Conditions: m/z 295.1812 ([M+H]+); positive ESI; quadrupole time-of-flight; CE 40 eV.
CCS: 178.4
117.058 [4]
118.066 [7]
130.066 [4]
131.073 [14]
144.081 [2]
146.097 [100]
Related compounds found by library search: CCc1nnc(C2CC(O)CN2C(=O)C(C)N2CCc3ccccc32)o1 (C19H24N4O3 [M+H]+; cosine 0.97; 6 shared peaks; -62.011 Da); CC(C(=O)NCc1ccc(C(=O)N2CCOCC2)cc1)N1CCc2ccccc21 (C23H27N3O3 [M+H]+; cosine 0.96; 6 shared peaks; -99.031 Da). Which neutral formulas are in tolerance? C19H22N2O (+2.4 ppm), C17H27O2P (-3.2 ppm), C15H28ClFO2 (-7.7 ppm); 15 CHNOPSFCl formulas within 10 ppm. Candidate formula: C19H22N2O. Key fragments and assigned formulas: 146.097 C10H12N+, 131.073 C9H9N+, 118.066 C8H8N+. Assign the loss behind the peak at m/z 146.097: C9H11NO. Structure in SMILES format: CCc1ccc(NC(=O)C2CC(C)Nc3ccccc32)cc1.
